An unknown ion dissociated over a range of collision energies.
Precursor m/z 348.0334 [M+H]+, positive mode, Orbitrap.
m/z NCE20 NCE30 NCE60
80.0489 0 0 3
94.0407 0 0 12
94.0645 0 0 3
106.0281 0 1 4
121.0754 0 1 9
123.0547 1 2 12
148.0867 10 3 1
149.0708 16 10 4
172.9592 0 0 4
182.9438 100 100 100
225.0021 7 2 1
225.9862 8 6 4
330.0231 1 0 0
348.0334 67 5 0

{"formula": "C15H14BrN3O2", "smiles": "O=C(NCCNC(=O)c1ccccc1Br)c1ccncc1"}
